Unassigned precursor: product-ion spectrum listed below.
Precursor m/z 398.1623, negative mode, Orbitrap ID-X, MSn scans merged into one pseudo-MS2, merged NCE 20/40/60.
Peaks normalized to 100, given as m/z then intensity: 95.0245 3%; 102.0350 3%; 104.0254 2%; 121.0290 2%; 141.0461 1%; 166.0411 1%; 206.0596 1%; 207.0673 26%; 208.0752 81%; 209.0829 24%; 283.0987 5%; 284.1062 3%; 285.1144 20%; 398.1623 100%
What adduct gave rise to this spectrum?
[M-H]-
Elemental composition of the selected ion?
C23H20N5O2-
Formula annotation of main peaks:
285.1144 C18H13N4-; 283.0987 C18H11N4-; 209.0829 C12H9N4-; 208.0752 C12H8N4-; 207.0673 C12H7N4-
Calculated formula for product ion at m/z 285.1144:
C18H13N4-
Which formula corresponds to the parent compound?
C23H21N5O2
DBE:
16
Molecular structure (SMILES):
O=C(c1cccc(Nc2c(-c3ccccc3)nc3cnccn23)c1)N1CCOCC1
Annotated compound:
N-[3-(MORPHOLINE-4-CARBONYL)PHENYL]-2-PHENYLIMIDAZO[1,2-A]PYRAZIN-3-AMINE
